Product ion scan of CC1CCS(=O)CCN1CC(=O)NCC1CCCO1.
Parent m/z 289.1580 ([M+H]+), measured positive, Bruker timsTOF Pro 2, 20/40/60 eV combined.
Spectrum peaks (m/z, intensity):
mass	Int.	assignment
289.159	1.00	C13H25N2O3S+
160.080	0.29	C7H14NOS+
185.129	0.19	C9H17N2O2+
116.054	0.13	C5H10NS+
213.160	0.07	C11H21N2O2+
87.027	0.07	C4H7S+
271.148	0.06	C13H23N2O2S+
102.092	0.06	C5H12NO+
130.069	0.06	C6H12NS+
114.092	0.05	C6H12NO+
159.113	0.05	C7H15N2O2+
128.108	0.05	C7H14NO+
259.148	0.05	C12H23N2O2S+
235.112	0.04	C9H19N2O3S+
85.066	0.03	C5H9O+
234.104	0.03	C9H18N2O3S+
